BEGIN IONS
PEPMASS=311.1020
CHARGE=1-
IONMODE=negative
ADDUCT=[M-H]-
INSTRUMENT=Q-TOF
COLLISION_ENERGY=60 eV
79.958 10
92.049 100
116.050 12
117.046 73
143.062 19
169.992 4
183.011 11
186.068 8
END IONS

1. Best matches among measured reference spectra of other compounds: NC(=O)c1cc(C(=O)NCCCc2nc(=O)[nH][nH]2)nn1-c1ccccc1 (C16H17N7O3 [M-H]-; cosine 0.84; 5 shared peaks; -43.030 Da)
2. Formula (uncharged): C13H12N8O2
3. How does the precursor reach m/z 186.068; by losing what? C3H3N5O
4. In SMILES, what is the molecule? c1ccccc1-n1nc(C(=O)NCc2nnn[nH]2)cc1C(N)=O
